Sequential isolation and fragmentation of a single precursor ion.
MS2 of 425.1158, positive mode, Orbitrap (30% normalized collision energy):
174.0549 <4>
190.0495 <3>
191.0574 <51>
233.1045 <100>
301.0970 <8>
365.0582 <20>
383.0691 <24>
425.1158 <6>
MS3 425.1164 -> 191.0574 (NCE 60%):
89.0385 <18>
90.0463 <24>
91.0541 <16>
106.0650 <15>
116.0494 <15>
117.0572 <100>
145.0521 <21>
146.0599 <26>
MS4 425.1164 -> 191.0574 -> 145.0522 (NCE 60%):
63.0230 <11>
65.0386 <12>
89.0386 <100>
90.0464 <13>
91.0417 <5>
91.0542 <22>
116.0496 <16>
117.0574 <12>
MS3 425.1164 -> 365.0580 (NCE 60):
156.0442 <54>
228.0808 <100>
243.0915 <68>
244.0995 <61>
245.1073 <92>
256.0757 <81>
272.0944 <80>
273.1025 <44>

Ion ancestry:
C22H21N2O5S+ -(C12H12NO2S)-> C10H9NO3+ -(CH2O2)-> C9H7NO+
C22H21N2O5S+ -(C3H8O)-> C19H13N2O4S+
- Which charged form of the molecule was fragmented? [M+H]+
- Deduce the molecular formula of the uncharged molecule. C22H20N2O5S
- Putative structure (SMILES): Cc1oc2ccc(NS(=O)(=O)c3cccc4cccnc34)cc2c1C(=O)OC(C)C
